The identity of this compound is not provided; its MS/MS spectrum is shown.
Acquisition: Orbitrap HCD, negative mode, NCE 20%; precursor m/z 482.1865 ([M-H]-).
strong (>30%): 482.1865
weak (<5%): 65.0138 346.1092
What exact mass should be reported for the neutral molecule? 483.1940. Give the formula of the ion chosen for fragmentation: C24H28N5O4S-. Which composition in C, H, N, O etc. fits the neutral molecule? C24H29N5O4S. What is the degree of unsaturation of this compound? 13. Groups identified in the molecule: amide, aniline nitrogen, sulfonamide, benzene ring, piperazine, pyrazole. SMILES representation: C1(C)CN(C(=O)c2cc(S(=O)(=O)Nc3ccc(OCC)cc3)[nH]n2)CCN1c1cccc(C)c1.
